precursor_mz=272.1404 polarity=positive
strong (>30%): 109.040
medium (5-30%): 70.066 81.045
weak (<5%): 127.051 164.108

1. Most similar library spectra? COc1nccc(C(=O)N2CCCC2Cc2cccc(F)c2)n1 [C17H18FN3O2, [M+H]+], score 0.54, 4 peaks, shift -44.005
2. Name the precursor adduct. [M+H]+
3. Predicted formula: C15H17N3O2
4. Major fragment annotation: 164.108 C10H14NO+; 109.040 C5H5N2O+; 81.045 C4H5N2+; 70.066 C4H8N+
5. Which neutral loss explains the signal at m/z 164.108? C5H4N2O
6. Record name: 2-methyl-4-[(3S)-3-phenoxypyrrolidine-1-carbonyl]-1H-imidazole
7. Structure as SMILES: Cc1nc(C(=O)N2CCC(Oc3ccccc3)C2)c[nH]1
8. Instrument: Bruker timsTOF Pro 2
9. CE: 40 eV
